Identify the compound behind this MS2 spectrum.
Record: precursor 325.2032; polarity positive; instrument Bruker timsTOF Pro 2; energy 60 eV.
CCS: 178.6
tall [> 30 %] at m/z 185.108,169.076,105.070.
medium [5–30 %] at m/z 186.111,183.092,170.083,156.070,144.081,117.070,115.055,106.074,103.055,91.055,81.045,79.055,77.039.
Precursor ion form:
[M+H]+
Chemical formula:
C19H24N4O
Inferred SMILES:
C#CC(NC(=O)NCc1nccn1CCc1ccccc1)C(C)C
What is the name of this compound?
3-(4-methylpent-1-yn-3-yl)-1-{[1-(2-phenylethyl)-1H-imidazol-2-yl]methyl}urea
